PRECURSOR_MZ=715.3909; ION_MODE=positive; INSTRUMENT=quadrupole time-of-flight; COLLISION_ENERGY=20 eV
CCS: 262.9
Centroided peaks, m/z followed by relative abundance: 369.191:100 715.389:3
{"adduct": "[2M+Na]+", "formula": "C18H26N4O3", "rdbe": "8"}
